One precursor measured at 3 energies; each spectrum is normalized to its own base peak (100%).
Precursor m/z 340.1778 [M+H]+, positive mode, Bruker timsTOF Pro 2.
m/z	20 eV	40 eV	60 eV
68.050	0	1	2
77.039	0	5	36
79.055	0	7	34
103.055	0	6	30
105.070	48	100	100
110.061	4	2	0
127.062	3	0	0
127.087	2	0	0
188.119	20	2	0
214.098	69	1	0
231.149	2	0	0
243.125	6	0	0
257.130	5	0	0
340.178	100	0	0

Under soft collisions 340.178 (C18H22N5O2+) leads; under hard collisions 105.070 (C8H9+) leads.
Fragments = 214.098 C12H12N3O+, 188.119 C11H14N3+, 105.070 C8H9+, 103.055 C8H7+, 79.055 C6H7+, 77.039 C6H5+
Formula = C18H21N5O2
Smiles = Cc1noc(C)c1CNC(=O)Nc1ccnn1CCc1ccccc1
